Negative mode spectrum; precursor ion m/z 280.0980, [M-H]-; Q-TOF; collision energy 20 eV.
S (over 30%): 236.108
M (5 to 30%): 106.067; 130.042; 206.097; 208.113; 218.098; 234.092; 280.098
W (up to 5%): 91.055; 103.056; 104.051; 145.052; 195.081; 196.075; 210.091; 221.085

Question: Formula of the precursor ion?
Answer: C17H14NO3-
Question: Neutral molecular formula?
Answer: C17H15NO3
Question: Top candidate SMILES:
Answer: Cc1ccc(NC(=O)C2Cc3ccccc32)cc1C(=O)O
